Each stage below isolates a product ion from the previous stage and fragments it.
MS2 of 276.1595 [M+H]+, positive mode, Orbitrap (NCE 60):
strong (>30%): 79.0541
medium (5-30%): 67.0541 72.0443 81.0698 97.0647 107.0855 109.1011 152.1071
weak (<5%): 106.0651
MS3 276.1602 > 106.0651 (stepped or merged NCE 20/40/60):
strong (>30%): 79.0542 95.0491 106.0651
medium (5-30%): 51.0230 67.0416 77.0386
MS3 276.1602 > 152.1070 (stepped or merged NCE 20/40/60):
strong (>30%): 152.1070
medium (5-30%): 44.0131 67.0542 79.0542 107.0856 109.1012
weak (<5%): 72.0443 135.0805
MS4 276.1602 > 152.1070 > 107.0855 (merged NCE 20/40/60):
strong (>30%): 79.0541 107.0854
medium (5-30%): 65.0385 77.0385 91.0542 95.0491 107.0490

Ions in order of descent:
C16H22NO3+ -(C9H14O3)-> C7H8N+
C16H22NO3+ -(C7H8O2)-> C9H14NO+ -(CH3NO)-> C8H11+
Q: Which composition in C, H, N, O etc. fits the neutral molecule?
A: C16H21NO3
Q: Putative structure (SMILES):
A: O=C(O)C1CC=CC(NC(=O)C2CC3C=CC2CC3)C1
